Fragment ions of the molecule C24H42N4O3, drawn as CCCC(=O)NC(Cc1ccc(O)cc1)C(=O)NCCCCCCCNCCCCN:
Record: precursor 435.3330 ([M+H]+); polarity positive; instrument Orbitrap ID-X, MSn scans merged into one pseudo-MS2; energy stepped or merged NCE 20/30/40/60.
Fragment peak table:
strong (>30%): 72.081 [C4H10N+] 91.054 [C7H7+] 136.076 [C8H10NO+] 185.201 [C11H25N2+] 418.306 [C24H40N3O3+]
medium (5-30%): 65.039 [C5H5+] 114.128 [C7H16N+] 119.049 [C8H7O+]
